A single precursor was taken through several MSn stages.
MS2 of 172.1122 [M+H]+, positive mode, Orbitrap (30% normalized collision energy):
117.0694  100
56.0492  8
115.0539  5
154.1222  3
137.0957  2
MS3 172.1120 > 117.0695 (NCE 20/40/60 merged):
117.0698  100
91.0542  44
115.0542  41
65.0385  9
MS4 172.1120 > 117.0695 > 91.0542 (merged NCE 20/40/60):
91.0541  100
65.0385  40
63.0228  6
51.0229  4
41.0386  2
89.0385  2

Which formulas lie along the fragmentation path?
C12H14N+ -(C3H5N)-> C9H9+ -(C2H2)-> C7H7+
Suggest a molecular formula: C12H13N. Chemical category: Benzenoids > Indanes. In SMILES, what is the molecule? C#CCNC1CCc2ccccc21. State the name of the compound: rasagiline.
